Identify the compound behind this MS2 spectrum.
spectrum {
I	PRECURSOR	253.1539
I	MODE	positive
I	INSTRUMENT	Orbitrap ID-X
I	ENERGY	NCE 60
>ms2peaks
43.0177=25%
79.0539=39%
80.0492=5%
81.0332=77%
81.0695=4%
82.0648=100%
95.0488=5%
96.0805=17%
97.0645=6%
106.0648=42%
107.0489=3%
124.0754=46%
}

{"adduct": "[M+H]+", "formula": "C13H20N2O3", "groups": "amide; tertiary amine; morpholine; furan", "smiles": "CC(=O)NCC(c1ccc(C)o1)N1CCOCC1", "name": "N-[2-(5-methylfuran-2-yl)-2-(morpholin-4-yl)ethyl]acetamide"}
